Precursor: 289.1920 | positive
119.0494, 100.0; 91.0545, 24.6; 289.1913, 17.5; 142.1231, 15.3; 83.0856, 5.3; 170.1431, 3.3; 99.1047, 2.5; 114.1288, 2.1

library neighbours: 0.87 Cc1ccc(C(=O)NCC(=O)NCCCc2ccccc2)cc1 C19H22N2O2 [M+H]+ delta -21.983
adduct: [M+H-H2O]+
formula: C17H26N2O3
precursor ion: C17H25N2O2+
smiles: Cc1ccccc1C(=O)NCC(=O)N(C)C(CO)C(C)(C)C
instrument: Bruker timsTOF Pro 2
collision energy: 40 eV
ccs: 177.9
